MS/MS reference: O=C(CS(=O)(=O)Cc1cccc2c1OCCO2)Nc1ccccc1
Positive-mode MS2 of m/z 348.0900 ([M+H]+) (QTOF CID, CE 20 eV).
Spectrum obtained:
171.0563	999
149.0601	320
166.0994	311
180.1121	222
CCS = 248.9
